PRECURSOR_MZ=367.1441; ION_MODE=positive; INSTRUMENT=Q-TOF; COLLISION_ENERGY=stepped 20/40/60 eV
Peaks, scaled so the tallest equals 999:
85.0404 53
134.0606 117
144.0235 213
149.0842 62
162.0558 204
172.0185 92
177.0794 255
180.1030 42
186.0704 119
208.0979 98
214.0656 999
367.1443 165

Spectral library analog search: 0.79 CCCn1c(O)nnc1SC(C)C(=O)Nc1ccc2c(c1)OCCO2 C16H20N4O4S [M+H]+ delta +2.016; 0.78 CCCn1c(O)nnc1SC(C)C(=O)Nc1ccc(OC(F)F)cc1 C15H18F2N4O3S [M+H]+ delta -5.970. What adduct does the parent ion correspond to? [M+H]+. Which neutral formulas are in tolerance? C16H22N4O4S (+1.8 ppm), C10H24F2N4O6S (-4.5 ppm), C11H22F4N4O3S (+5.3 ppm); 93 CHNOPSFCl formulas within 10 ppm. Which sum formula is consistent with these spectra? C16H22N4O4S. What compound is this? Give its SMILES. CCCn1c(O)nnc1SC(C)C(=O)Nc1ccc(OC)c(OC)c1.
